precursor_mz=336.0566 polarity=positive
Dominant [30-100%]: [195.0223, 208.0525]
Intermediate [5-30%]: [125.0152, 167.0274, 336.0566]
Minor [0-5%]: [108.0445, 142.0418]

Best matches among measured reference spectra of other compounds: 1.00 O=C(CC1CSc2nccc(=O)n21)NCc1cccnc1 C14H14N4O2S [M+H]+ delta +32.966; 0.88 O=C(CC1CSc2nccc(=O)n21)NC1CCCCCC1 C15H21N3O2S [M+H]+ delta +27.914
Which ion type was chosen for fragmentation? [M+H]+
Predicted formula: C15H14ClN3O2S
Peak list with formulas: 208.0525 C11H11ClNO+, 195.0223 C8H7N2O2S+, 167.0274 C7H7N2OS+, 125.0152 C7H6Cl+
Informative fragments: 125.0152 = chlorobenzyl
Suggested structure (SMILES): O=C(CC1CSc2nccc(=O)n21)NCc1ccccc1Cl
Instrument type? Orbitrap ID-X
Collision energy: 30% (normalized)
